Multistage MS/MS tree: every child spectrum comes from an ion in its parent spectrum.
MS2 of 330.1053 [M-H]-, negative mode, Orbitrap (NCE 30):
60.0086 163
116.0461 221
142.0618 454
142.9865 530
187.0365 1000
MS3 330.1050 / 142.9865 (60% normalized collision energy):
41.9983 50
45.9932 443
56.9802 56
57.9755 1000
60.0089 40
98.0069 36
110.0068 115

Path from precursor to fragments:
C12H20N5O2S2-, minus C7H15N4O2 gives C5H5NS2-
What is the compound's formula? C12H21N5O2S2
Chemical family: Thiazoles
Structure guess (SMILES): C(c1nc(CSCCNC(=C[N+](=O)[O-])NC)cs1)N(C)C
Assigned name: Axid Ar
